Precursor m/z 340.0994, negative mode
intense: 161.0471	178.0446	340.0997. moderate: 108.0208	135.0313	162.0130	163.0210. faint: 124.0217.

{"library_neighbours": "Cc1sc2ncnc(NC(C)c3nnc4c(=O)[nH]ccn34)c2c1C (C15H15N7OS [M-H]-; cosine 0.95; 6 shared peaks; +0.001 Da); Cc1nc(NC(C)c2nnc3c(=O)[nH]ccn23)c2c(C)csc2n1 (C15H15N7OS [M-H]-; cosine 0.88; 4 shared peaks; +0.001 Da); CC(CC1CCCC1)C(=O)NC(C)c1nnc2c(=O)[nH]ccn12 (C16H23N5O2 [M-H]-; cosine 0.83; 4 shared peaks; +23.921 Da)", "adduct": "[M-H]-", "neutral_mass": "341.1059", "candidate_formulas": "C12H24NO6PS (+1.4 ppm), C15H15N7OS (+2.3 ppm), C13H17FN5O3P (+4.0 ppm), C20H17F2NS (+5.0 ppm), C13H25FNO2PS2 (+5.4 ppm); 72 CHNOPSFCl formulas within 10 ppm", "formula": "C15H15N7OS", "smiles": "CCc1cc2c(NC(C)c3nnc4c(=O)[nH]ccn34)ncnc2s1", "instrument": "Bruker timsTOF Pro 2", "collision_energy": "stepped 20/40/60 eV", "ccs": "191.0"}
